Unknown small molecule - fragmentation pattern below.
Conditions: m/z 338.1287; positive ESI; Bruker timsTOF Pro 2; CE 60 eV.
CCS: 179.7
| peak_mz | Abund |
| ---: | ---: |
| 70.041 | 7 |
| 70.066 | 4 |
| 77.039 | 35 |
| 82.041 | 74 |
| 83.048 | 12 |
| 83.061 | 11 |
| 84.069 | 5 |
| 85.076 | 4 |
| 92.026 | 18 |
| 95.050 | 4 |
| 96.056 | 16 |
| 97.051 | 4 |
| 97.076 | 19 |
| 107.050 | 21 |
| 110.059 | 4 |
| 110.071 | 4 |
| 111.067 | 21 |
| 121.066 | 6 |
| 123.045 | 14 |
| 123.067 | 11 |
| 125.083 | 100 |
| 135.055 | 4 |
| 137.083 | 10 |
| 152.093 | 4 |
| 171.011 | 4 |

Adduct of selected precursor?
[M+H]+
Determine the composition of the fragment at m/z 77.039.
C6H5+
Anyone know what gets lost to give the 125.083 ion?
C9H11NO3S
List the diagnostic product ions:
77.039 = phenyl
Formula:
C14H19N5O3S
Note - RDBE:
8
In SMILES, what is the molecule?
COc1ccc(S(=O)(=O)N2CCN(Cc3nc[nH]n3)CC2)cc1
